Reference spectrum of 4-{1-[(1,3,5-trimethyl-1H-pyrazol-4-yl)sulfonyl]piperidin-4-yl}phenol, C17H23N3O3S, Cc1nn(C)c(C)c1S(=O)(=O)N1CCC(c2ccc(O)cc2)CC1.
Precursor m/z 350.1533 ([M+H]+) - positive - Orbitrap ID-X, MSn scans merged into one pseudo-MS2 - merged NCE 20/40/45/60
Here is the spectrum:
# 30-100%
56.049 [C3H6N+]	110.084 [C6H10N2+]	173.038 [C6H9N2O2S+]	350.153 [C17H24N3O3S+]
# 5-30%
42.034 [C2H4N+]	66.046 [C5H6+]	68.049 [C4H6N+]	84.080 [C5H10N+]	107.049 [C7H7O+]	109.076 [C6H9N2+]	111.092 [C6H11N2+]	125.071	127.086	156.995	176.107 [C11H14NO+]	178.123 [C11H16NO+]
# 0-5%
55.054 [C4H7+]	65.038 [C5H5+]	82.065 [C5H8N+]	147.080 [C10H11O+]
